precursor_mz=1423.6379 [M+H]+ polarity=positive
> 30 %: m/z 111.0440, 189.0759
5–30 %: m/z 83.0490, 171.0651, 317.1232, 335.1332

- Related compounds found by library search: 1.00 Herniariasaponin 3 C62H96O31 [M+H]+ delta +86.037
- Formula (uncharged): C66H102O33
- Product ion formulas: 189.0759 C8H13O5+; 171.0651 C8H11O4+; 83.0490 C5H7O+
- What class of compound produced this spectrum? Prenol lipids / Terpene glycosides
- Classification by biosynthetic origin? Terpenoids / Triterpenoids / Oleanane triterpenoids
- Top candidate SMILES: CC(=O)OC1C(C)OC(OC(=O)C23CCC(C)(C)CC2C2=CCC4C5(C)CCC(OC6OC(C(=O)O)C(O)C(O)C6OC6OC(CO)C(O)C(O)C6O)C(C)(C=O)C5CCC4(C)C2(C)CC3O)C(OC2OC(C)C(OC3OCC(O)C(O)C3O)C(O)C2O)C1OC1OC(CO)C(O)C1O
- Genus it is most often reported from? Gypsophila
- MS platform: Orbitrap ID-X
- Which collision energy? 20% (normalized)
